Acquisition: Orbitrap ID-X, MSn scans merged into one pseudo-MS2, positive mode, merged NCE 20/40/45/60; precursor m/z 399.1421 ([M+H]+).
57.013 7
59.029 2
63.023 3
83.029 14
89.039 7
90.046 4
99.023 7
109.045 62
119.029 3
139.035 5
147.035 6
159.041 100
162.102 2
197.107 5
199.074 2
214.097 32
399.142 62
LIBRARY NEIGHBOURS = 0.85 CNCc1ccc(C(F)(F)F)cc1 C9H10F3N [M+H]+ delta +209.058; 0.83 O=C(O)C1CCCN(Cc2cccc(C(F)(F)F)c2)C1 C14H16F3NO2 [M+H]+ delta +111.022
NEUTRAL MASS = 398.1354
FORMULA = C21H17F3N4O
PRECURSOR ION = C21H18F3N4O+
SMILES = c1(C(F)(F)F)cccc(Cn2cnc3c(cnn3-c3ccc(C)cc3C)c2=O)c1
